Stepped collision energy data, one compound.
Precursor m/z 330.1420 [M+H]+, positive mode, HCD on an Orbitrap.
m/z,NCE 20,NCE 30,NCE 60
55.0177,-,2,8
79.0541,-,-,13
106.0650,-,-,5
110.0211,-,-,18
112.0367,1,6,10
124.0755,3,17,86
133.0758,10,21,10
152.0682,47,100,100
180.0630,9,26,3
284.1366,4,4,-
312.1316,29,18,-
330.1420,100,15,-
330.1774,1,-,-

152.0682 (C6H9F3N+) becomes the base peak at high energy, while 330.1420 (C15H19F3N3O2+) holds that role at low energy.
formula	C15H18F3N3O2
smiles	CCc1ccnc(C(=O)NC2CCCN(CC(F)(F)F)C2=O)c1
